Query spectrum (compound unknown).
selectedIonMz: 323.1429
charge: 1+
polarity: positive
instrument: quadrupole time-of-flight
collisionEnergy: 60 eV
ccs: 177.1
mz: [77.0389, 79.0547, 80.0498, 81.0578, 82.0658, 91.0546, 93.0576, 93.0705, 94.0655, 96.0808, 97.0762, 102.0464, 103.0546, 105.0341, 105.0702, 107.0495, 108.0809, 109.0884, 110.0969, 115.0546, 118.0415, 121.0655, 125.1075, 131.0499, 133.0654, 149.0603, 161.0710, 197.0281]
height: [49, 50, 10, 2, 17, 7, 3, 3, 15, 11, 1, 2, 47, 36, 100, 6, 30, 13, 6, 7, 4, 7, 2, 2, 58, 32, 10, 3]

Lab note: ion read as [M+H]+, so M = 323.1429 - 1.0073 = 322.1356 Da.
Elemental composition C16H22N2O3S (+1.6 ppm, RDBE 7), picked from 45 formulas within 10 ppm.
Sub-formulas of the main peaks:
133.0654 C9H9O+, loss of C7H14N2O2S
108.0809 C7H10N+, loss of C9H13NO3S
105.0702 C8H9+, loss of C8H14N2O3S
105.0341 C7H5O+, loss of C9H18N2O2S
103.0546 C8H7+, loss of C8H16N2O3S
79.0547 C6H7+, loss of C10H16N2O3S
77.0389 C6H5+, loss of C10H18N2O3S; phenyl
Which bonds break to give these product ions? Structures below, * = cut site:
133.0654 *c1ccc2c(c1)CCCO2
108.0809 *CCCC1(*)CCNC1
Assigned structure O=S(=O)(c1ccc2c(c1)CCCO2)N1CCCC12CCNC2; molecular formula C16H22N2O3S.
The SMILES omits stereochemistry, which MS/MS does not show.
